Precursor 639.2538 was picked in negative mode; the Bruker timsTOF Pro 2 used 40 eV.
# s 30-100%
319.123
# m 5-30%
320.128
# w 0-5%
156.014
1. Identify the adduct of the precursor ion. [2M-H]-
2. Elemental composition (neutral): C15H20N4O2S
3. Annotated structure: CC(C)c1nnc2n1CC(NS(=O)(=O)c1ccccc1)CC2
4. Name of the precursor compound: N-[3-(propan-2-yl)-5H,6H,7H,8H-[1,2,4]triazolo[4,3-a]pyridin-6-yl]benzenesulfonamide
